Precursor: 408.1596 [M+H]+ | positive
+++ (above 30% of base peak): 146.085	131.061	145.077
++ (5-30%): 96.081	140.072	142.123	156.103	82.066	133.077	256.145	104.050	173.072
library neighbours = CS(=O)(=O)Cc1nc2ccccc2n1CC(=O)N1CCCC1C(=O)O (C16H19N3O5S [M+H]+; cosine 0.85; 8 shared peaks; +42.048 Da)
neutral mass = 407.1515
candidate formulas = C27H21NO3 (+0.4 ppm), C19H25N3O5S (+2.0 ppm), C14H23F2N7O3S (-6.9 ppm), C24H25NO3S (-7.8 ppm); 136 CHNOPSFCl formulas within 10 ppm
formula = C19H25N3O5S
smiles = CCOC(=O)C1CCCCN1C(=O)Cn1c(CS(C)(=O)=O)nc2ccccc21
instrument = Bruker timsTOF Pro 2
collision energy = 60 eV
ccs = 195.1
